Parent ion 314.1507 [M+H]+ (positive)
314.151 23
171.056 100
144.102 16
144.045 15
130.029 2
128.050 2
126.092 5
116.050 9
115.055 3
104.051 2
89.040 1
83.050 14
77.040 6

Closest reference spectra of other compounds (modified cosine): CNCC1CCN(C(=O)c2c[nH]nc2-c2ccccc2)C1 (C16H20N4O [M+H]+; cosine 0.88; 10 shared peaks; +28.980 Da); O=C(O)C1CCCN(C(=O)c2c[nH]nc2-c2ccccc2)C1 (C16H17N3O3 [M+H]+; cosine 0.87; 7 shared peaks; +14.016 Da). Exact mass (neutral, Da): 313.1426. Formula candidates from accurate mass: C10H25ClN5O2P (-0.1 ppm), C8H21FN7O3P (+2.1 ppm), C17H19N3O3 (+2.5 ppm), C16H24ClNO3 (-3.3 ppm), C8H24N7O2PS (-5.0 ppm); 34 CHNOPSFCl formulas within 10 ppm. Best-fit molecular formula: C17H19N3O3. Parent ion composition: C17H20N3O3+. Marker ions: 77.040 = phenyl. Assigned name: 9-(3-phenyl-1H-pyrazole-4-carbonyl)-2,6-dioxa-9-azaspiro[4.5]decane. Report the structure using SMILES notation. O=C(c1c[nH]nc1-c1ccccc1)N1CCOC2(CCOC2)C1. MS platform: Bruker timsTOF Pro 2. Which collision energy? 20/40/60 eV combined. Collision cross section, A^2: 244.7.
